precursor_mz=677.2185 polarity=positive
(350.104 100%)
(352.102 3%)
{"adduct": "[2M+Na]+", "neutral_mass": "327.1140", "formula": "C15H21NO5S", "fragments": "350.104 C15H21NNaO5S+", "instrument": "Bruker timsTOF Pro 2", "collision_energy": "20 eV", "ccs": "253.5"}
